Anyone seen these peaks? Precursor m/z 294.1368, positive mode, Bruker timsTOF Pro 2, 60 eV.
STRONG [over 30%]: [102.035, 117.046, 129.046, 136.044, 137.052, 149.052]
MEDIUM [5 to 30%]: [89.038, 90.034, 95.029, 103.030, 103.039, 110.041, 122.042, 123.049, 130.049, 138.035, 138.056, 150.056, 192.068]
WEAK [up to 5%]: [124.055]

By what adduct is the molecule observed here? [M+H]+
Parent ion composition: C13H17FN5O2+
Formula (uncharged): C13H16FN5O2
Moieties: amide; methoxy; benzene ring; aryl fluoride
SMILES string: COCC(=O)Nc1ccc(-c2nnnn2C(C)C)c(F)c1
Any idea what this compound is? N-{3-fluoro-4-[1-(propan-2-yl)-1H-1,2,3,4-tetrazol-5-yl]phenyl}-2-methoxyacetamide
